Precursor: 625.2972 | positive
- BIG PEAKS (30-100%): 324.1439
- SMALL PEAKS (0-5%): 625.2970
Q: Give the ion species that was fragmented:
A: [2M+Na]+
Q: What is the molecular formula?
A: C15H19N5O2
Q: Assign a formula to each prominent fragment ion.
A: 324.1439 C15H19N5NaO2+
Q: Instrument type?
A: Bruker timsTOF Pro 2
Q: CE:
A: 20 eV
Q: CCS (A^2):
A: 249.4
